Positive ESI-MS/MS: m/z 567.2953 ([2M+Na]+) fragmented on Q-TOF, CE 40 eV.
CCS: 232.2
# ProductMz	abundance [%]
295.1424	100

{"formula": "C16H20N2O2", "fragments": "295.1424 C16H20N2NaO2+"}
